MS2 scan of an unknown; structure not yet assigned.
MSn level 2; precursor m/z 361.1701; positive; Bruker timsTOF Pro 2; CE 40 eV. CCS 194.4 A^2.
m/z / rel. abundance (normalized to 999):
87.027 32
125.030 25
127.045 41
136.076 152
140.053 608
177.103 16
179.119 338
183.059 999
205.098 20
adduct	[M+H]+
neutral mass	360.1620
precursor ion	C18H25N4O2S+
fragments	183.059 C8H11N2OS+; 179.119 C10H15N2O+; 140.053 C7H10NS+; 136.076 C8H10NO+; 127.045 C6H9NS+
formula	C18H24N4O2S
rdbe	9
groups	phenol, aniline nitrogen, urea, benzene ring, piperazine, thiazole
smiles	CCc1cnc(CCNC(=O)N2CCN(c3ccccc3O)CC2)s1
name	N-[2-(5-ethyl-1,3-thiazol-2-yl)ethyl]-4-(2-hydroxyphenyl)piperazine-1-carboxamide
